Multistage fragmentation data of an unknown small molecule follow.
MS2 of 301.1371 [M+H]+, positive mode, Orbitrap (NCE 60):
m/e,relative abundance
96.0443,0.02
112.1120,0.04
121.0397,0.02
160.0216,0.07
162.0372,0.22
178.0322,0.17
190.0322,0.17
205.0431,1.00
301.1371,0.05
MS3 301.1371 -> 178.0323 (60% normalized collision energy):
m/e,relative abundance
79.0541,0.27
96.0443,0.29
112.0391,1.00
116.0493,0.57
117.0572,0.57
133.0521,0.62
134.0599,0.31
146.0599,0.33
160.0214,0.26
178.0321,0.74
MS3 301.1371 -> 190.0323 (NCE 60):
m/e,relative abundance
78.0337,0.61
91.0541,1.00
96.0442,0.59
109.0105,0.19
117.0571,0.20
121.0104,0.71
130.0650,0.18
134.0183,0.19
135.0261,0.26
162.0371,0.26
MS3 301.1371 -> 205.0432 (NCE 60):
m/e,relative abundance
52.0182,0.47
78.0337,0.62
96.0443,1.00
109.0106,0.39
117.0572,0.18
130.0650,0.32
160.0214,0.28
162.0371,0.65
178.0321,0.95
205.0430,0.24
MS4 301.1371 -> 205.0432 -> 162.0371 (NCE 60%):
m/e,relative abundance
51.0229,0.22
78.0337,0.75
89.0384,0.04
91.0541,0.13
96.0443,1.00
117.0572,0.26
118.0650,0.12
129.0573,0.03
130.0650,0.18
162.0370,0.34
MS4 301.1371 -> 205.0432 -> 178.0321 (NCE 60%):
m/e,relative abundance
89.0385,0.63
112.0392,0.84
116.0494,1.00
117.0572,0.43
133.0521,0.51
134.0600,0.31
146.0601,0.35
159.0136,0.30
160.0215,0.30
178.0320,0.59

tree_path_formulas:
C17H21N2OS+ -(C7H13N)-> C10H8NOS+
C17H21N2OS+ -(C7H12)-> C10H9N2OS+ -(CHNO)-> C9H8NS+
C17H21N2OS+ -(C7H12)-> C10H9N2OS+ -(CHN)-> C9H8NOS+
formula	C17H20N2OS
smiles	O=C(NC1CCCCCC1)c1ccc(-c2ccsc2)nc1
